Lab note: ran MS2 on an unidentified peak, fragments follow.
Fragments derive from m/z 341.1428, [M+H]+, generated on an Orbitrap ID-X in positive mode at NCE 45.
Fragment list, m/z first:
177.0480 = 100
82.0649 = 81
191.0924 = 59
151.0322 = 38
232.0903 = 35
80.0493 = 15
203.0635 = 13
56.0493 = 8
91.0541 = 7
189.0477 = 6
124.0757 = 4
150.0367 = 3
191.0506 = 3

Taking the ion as [M+H]+, the neutral mass is 341.1428 - 1.0073 = 340.1355 Da.
Against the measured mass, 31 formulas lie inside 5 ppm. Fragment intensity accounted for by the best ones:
C10H16N10O4 -0.2 ppm, 90%
C18H20N4OS -0.8 ppm, 100%
C15H21FN4O2S -4.1 ppm, 100%
Tie-break: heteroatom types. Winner C18H20N4OS (-0.8 ppm, RDBE 11); runner-up C15H21FN4O2S needs more element kinds.
Working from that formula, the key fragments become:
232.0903 C12H14N3S+, loss of C6H7NO
203.0635 C11H11N2S+, loss of C7H10N2O
189.0477 C10H9N2S+, loss of C8H12N2O
177.0480 C9H9N2S+, loss of C9H12N2O
151.0322 C7H7N2S+, loss of C11H14N2O
124.0757 C7H10NO+, loss of C11H11N3S
82.0649 C5H8N+, loss of C13H13N3OS
80.0493 C5H6N+, loss of C13H15N3OS
56.0493 C3H6N+, loss of C15H15N3OS
What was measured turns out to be c1ccc2sc(N3CCN(Cc4cc(C5CC5)on4)CC3)nc2c1, i.e. C18H20N4OS.
